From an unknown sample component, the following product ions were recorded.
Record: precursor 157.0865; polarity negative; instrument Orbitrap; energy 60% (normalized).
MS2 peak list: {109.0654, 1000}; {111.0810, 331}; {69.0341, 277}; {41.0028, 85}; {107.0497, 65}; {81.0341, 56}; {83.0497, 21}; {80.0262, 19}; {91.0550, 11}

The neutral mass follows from [M-H]- as 157.0865 + 1.0073 = 158.0938 Da.
Result: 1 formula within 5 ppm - C8H14O3, -3.3 ppm, RDBE 2.
Consistent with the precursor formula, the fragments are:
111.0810 C7H11O-, loss of formic acid (or H2O + CO) (CH2O2)
109.0654 C7H9O-, loss of CH4O2
107.0497 C7H7O-, loss of CH6O2
69.0341 C4H5O-, loss of C4H8O2
41.0028 C2HO-, loss of C6H12O2
Observed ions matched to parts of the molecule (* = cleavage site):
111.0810 *C1(O)CCC(C)CC1
Solution: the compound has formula C8H14O3 and SMILES CC1CCC(O)(C(=O)O)CC1.
